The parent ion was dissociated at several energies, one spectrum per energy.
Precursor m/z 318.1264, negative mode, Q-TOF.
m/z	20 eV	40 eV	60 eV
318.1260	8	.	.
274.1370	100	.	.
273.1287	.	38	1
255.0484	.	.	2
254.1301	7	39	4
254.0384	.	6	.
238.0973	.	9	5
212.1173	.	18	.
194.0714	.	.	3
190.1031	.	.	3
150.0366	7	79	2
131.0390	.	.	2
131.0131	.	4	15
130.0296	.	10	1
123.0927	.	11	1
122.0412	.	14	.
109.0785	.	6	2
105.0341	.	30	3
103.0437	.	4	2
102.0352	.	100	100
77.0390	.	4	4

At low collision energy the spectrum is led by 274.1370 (C15H17FN3O-); at high energy, 102.0352 (C7H4N-) takes over.
adduct: [M-H]-
formula: C16H18FN3O3
smiles: CC(C)c1cc(C(=O)Nc2ccc(CC(=O)O)c(F)c2)n(C)n1
